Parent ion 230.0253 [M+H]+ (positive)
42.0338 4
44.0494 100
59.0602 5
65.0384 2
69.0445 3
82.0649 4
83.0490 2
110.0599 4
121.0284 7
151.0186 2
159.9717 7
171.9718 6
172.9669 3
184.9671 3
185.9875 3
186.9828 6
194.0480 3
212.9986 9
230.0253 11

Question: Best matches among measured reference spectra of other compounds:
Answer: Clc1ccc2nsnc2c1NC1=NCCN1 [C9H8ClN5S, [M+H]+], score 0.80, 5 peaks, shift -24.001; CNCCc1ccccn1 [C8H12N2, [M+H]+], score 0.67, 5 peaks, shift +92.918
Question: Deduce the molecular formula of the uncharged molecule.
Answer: C9H9Cl2N3
Question: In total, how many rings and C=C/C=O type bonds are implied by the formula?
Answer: 6
Question: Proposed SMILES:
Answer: Clc1cccc(Cl)c1NC1=NCCN1
Question: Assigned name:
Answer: clonidine
Question: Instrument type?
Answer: Orbitrap ID-X
Question: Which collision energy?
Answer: NCE 60%
